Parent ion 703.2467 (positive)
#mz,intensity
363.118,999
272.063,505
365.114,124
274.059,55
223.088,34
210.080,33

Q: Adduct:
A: [2M+Na]+
Q: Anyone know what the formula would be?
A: C16H24N2O2S2
Q: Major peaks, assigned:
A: 223.088 C9H16N2NaOS+
Q: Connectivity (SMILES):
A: CC1(C)CN(C(=O)NCCS(=O)Cc2ccccc2)CCS1
Q: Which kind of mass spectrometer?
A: Bruker timsTOF Pro 2
Q: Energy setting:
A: 20/40/60 eV combined
Q: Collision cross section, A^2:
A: 263.6
